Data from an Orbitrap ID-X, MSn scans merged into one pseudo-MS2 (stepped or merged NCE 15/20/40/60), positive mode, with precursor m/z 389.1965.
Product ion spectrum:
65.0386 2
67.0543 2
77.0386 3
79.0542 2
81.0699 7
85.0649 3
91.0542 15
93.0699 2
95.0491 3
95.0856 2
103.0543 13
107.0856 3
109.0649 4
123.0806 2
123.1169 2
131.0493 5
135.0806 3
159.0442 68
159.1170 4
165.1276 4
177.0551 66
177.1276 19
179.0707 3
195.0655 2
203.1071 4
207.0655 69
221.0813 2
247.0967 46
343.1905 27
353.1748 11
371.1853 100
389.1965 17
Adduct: [M+H]+
Formula: C22H28O6
Smiles: COc1c(C)c2c(c(O)c1CC=C(C)CCC=C(C)CCC(=O)O)C(=O)OC2
Name: Mycophenolic acid IV
